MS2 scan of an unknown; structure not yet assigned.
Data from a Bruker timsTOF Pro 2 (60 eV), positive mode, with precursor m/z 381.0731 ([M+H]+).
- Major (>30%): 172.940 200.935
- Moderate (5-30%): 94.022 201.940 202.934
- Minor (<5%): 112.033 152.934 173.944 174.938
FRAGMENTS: 200.935 C7H3BrFO+, 172.940 C6H3BrF+, 94.022 C6H3F+
FORMULA: C16H18BrFN4O
RDBE: 9
GROUPS: amide, benzene ring, aryl fluoride, aryl bromide
SMILES: CC(C)Cc1nnc2n1CCN(C(=O)c1ccc(F)cc1Br)C2
